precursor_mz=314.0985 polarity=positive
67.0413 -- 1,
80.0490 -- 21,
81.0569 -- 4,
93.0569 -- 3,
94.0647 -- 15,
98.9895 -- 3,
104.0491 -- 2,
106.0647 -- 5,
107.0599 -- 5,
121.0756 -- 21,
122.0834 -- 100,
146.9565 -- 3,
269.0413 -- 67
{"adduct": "[M+H]+", "formula": "C13H19N3O2S2", "precursor_ion": "C13H20N3O2S2+", "smiles": "CN(C)C(CNS(=O)(=O)c1cccs1)c1cccn1C", "instrument": "Orbitrap ID-X", "collision_energy": "merged NCE 15/20/60"}
